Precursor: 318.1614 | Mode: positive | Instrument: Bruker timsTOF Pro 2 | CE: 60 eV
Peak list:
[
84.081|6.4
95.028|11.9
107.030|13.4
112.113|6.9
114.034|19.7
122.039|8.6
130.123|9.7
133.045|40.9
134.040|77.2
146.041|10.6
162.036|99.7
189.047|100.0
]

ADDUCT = [M+H]+
FORMULA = C17H20FN3O2
SMILES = CCN(CC1CCCO1)C(=O)c1c[nH]nc1-c1ccccc1F
